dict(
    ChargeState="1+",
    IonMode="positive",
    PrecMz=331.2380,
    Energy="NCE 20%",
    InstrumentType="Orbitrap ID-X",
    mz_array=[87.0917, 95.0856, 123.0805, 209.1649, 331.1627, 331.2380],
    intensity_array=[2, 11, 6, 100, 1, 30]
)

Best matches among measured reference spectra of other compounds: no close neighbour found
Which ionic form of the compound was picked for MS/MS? [M+H]+
Which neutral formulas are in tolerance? C20H30N2O2 (0.0 ppm), C10H28F2N8O2 (+1.2 ppm), C13H30N8S (-2.1 ppm), C15H31ClN6 (+2.6 ppm), C17H31FN2O3 (-3.5 ppm); 7 CHNOPSFCl formulas within 5 ppm
Formula: C20H30N2O2
Can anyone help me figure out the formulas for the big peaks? 209.1649 C12H21N2O+, 123.0805 C8H11O+, 95.0856 C7H11+
Loss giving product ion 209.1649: C8H10O
Write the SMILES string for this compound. O=C(C1CC2CCC1C2)N1CCN(C(=O)C2CC3CCC2C3)CC1
